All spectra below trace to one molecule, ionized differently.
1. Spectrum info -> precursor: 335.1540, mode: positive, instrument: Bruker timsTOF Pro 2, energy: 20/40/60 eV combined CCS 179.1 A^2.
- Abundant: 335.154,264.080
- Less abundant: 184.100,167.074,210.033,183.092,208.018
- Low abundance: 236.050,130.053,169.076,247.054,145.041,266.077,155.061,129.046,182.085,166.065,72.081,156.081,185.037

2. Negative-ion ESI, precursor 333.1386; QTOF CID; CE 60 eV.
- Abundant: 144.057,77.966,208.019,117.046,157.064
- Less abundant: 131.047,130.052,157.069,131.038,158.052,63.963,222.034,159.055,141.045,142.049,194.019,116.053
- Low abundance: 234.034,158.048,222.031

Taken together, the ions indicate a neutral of 334.1467 from 335.1540 as [M+H]+, 334.1459 from 333.1386 as [M-H]-.
Q: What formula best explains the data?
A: C16H22N4O2S
Q: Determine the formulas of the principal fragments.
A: from the [M-H]- precursor, 208.019 C8H6N3O2S-, 158.052 C6H10N2OS-, 130.052 C8H6N2-, 117.046 C7H5N2-, 77.966 NO2S-
Q: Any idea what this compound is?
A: 3-cyano-4-[4-(pyrrolidin-1-yl)piperidin-1-yl]benzene-1-sulfonamide
Q: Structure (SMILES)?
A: N#Cc1cc(S(N)(=O)=O)ccc1N1CCC(N2CCCC2)CC1
